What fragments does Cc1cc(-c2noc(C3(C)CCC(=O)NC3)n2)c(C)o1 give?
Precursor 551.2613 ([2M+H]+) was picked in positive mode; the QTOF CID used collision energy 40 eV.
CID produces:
112.0762 100 C6H10NO+
137.0712 27 C7H9N2O+
140.0709 2
248.1395 5 C13H18N3O2+
276.1344 49 C14H18N3O3+
Ion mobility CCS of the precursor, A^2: 222.4
